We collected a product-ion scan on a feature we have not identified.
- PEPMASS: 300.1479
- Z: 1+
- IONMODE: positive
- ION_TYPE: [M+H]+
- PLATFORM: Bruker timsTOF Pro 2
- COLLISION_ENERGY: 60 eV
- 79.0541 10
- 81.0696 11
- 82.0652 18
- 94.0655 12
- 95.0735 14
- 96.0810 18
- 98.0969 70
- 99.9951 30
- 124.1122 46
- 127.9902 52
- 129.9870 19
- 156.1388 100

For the [M+H]+ case the neutral comes to 300.1479 - 1.0073 = 299.1406 Da.
Of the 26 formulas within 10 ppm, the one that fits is C14H22ClN3O2 (+1.9 ppm, RDBE 5).
Subformula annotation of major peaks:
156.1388 C9H18NO+, loss of C5H5ClN2O
127.9902 C5H3ClNO+, loss of C9H20N2O
124.1122 C8H14N+, loss of C6H9ClN2O2
99.9951 C4H3ClN+, loss of C10H20N2O2
98.0969 C6H12N+, loss of C8H11ClN2O2
96.0810 C6H10N+, loss of C8H13ClN2O2
95.0735 C6H9N+, loss of C8H14ClN2O2
94.0655 C6H8N+, loss of C8H15ClN2O2
82.0652 C5H8N+, loss of C9H15ClN2O2
With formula C14H22ClN3O2, the structure that explains the spectrum is COCCN1CCC(CNC(=O)c2cc(Cl)c[nH]2)CC1.
